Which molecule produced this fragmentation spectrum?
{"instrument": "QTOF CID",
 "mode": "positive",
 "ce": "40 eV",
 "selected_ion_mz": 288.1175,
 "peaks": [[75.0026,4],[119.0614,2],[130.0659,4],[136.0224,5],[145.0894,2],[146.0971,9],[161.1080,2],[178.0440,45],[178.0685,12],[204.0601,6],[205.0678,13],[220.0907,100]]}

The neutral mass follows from [M+H]+ as 288.1175 - 1.0073 = 287.1102 Da.
Elemental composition C15H17N3OS (+3.4 ppm, RDBE 9), picked from 30 formulas within 10 ppm.
Reading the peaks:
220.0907 C11H14N3S+, loss of C4H4O
204.0601 C10H10N3S+, loss of C5H8O
178.0440 C8H8N3S+, loss of C7H10O
Annotation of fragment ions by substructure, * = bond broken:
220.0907 *Nc1nnc(-c2ccc(C(C)C)cc2)s1
178.0440 *Nc1nnc(-c2ccc(*)cc2)s1
Assigned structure CC(C)c1ccc(-c2nnc(NC(=O)C3CC3)s2)cc1; molecular formula C15H17N3OS.
